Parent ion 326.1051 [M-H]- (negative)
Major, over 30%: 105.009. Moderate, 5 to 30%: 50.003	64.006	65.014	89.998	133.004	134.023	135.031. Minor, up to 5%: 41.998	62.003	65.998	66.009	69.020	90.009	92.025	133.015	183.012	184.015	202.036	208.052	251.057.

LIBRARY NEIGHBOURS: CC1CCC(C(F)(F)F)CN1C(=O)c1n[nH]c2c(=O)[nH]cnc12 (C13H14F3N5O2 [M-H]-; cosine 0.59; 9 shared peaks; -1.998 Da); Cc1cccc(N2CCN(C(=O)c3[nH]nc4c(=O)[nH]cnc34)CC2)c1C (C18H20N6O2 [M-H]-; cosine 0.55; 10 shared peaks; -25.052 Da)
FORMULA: C16H14FN5O2
DIAGNOSTIC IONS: 41.998 = cyanate
GROUPS: amide, benzene ring, pyrazole, pyrimidine, aryl fluoride
SMILES: O=C(c1[nH]nc2nc[nH]c(=O)c12)N(Cc1ccccc1F)C1CC1
INSTRUMENT: Orbitrap ID-X
COLLISION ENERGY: NCE 60
